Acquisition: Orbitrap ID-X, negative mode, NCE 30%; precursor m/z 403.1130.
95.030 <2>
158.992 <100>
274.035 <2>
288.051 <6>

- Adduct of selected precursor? [M-H]-
- Candidate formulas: C15H19ClF6N4 (+0.1 ppm), C20H21FN2O4S (-0.8 ppm), C13H24ClF2N4O4P (+2.7 ppm); 99 CHNOPSFCl formulas within 5 ppm
- Write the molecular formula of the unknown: C20H21FN2O4S
- Identify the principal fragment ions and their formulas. 288.051 C15H11FNO2S-, 158.992 C6H4FO2S-
- Please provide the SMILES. COCCCNC(=O)Cn1cc(S(=O)(=O)c2ccc(F)cc2)c2ccccc21
